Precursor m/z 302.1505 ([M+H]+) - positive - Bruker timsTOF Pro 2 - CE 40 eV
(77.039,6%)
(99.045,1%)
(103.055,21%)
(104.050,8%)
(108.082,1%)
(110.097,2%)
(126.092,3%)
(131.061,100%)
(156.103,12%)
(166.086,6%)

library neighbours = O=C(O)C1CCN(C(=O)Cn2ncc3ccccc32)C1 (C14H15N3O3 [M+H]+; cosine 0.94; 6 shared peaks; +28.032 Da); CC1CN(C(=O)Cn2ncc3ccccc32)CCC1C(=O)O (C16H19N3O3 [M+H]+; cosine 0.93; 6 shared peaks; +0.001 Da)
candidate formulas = C16H19N3O3 (+1.9 ppm), C14H21F2N3S (+2.7 ppm), C8H23N5O5S (+4.1 ppm), C11H25F2N3S2 (-8.5 ppm); 30 CHNOPSFCl formulas within 10 ppm
formula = C16H19N3O3
fragments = 156.103 C8H14NO2+; 131.061 C8H7N2+; 104.050 C7H6N+
groups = carboxylic acid, amide, benzene ring, piperidine, pyrazole
smiles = CC1C(C(=O)O)CCCN1C(=O)Cn1ncc2ccccc21
name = rac-(2R,3R)-1-[2-(1H-indazol-1-yl)acetyl]-2-methylpiperidine-3-carboxylic acid
